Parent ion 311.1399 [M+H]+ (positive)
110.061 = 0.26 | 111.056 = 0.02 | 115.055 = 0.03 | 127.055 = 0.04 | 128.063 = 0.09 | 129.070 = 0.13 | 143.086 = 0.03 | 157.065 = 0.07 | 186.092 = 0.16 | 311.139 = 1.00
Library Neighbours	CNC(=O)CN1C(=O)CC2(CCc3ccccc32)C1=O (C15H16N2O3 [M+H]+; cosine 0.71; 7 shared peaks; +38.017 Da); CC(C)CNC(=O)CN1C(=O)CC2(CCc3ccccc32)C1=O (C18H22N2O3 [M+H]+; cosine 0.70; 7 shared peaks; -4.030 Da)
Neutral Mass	310.1317
Candidate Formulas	C15H25ClF2S (-2.4 ppm), C18H18N2O3 (+2.8 ppm), C12H23ClN2O5 (+9.9 ppm); 39 CHNOPSFCl formulas within 10 ppm
Formula	C18H18N2O3
Precursor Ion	C18H19N2O3+
Fragments	186.092 C12H12NO+; 157.065 C11H9O+; 143.086 C11H11+; 129.070 C10H9+; 128.063 C10H8+; 127.055 C10H7+; 110.061 C6H8NO+
Smiles	Cc1noc(C)c1CN1C(=O)CC2(CCc3ccccc32)C1=O
Name	1'-[(3,5-dimethyl-1,2-oxazol-4-yl)methyl]-2,3-dihydrospiro[indene-1,3'-pyrrolidine]-2',5'-dione
Instrument	Bruker timsTOF Pro 2
Collision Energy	20/40/60 eV combined
Ccs	172.4
